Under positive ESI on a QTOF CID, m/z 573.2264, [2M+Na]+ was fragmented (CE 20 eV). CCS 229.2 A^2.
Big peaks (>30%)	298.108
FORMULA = C13H14FN5O
